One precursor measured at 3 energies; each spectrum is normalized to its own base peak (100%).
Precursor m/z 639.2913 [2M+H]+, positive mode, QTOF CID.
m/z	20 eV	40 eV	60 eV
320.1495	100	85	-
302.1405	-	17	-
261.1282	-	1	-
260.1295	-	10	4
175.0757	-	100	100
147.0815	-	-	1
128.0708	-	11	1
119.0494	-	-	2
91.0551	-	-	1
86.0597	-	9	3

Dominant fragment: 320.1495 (C17H22NO5+) at low energy, 175.0757 (C11H11O2+) at high energy.
{"fragments": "320.1495 C17H22NO5+; 302.1405 C17H20NO4+; 175.0757 C11H11O2+; 128.0708 C6H10NO2+", "formula": "C17H21NO5", "smiles": "O=C(O)CC1COCCN1C(=O)c1cccc(C2CCOC2)c1"}
